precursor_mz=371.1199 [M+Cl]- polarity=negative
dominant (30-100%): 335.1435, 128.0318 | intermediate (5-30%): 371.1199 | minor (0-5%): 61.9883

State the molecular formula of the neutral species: C15H18F2N6O
Note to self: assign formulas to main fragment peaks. 335.1435 C15H17F2N6O-, 128.0318 C6H4F2N-
Degrees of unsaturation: 9
Q: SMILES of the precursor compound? CN(C)c1ncc(NC(=O)Nc2cc(F)cc(F)c2)c(N(C)C)n1
Instrument: Orbitrap ID-X
Which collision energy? NCE 15
